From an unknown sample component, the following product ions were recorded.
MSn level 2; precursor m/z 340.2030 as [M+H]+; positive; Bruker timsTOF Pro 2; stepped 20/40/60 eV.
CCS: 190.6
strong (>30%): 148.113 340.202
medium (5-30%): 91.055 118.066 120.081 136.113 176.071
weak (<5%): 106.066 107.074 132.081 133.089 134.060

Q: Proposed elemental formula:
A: C20H25N3O2
Q: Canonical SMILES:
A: CCN(C)c1ccccc1CNC(=O)c1ccc(CNC(C)=O)cc1
